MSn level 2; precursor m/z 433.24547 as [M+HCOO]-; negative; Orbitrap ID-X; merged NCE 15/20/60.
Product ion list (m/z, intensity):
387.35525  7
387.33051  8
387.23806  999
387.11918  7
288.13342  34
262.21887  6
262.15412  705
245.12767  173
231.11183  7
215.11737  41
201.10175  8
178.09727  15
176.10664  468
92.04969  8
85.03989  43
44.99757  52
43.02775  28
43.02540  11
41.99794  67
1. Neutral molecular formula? C21H32N4O3
2. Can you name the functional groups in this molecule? amide; urea; benzene ring
3. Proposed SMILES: C(C)(C)(C)C(=O)Nc1ccc(C(=O)NCCNC(=O)NC2CCCCC2)cc1
